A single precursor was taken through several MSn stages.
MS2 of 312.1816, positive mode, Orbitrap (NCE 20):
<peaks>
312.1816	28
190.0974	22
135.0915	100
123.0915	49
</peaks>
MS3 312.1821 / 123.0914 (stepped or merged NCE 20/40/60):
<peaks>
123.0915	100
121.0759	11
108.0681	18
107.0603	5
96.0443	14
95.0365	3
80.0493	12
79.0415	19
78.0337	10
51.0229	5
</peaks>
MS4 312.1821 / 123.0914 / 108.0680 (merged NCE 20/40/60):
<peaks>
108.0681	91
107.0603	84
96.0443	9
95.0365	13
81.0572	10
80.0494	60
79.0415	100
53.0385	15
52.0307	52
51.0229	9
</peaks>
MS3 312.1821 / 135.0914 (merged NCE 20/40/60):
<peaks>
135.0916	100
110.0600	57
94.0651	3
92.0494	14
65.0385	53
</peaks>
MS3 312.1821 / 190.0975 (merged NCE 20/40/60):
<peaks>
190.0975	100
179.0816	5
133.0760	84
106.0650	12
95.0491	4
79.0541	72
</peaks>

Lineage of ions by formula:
C17H22N5O+, minus C10H11N3O gives C7H11N2+, minus CH3 gives C6H8N2+
C17H22N5O+, minus C9H11N3O gives C8H11N2+
C17H22N5O+, minus C7H10N2 gives C10H12N3O+
1. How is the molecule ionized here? [M+H]+
2. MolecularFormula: C17H21N5O
3. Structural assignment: CN(C)c1ncccc1CNC(=O)c1ncnc2c1CCCC2
